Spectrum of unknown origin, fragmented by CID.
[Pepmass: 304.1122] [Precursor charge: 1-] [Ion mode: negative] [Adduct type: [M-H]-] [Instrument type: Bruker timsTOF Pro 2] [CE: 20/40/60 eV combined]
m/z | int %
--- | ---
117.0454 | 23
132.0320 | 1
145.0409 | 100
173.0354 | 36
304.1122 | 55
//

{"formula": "C15H19N3O2S", "smiles": "CSC1CCN(C(=O)Cn2c(=O)[nH]c3ccccc32)CC1"}
